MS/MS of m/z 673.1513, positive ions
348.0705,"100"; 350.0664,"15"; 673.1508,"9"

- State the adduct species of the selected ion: [2M+Na]+
- Which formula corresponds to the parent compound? C15H19NO3S2
- Instrument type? Bruker timsTOF Pro 2
- Collision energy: 20 eV
- Collision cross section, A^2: 249.9
